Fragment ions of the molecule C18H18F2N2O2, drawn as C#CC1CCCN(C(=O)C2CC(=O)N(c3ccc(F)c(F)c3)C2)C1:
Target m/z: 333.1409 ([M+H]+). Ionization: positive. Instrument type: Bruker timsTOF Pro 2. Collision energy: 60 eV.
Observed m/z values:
> 30 %: 114.028 [C6H4F2+] 142.047 [C7H6F2N+]
5–30 %: 91.055 [C7H7+] 95.029 [C6H4F+] 110.097 [C7H12N+] 113.020 [C6H3F2+] 132.081 140.031 [C7H4F2N+]
≤ 5 %: 77.039 [C6H5+] 79.055 [C6H7+] 117.057 [C8H7N+] 118.064 [C8H8N+] 122.041 146.096 [C10H12N+]
CCS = 176.9
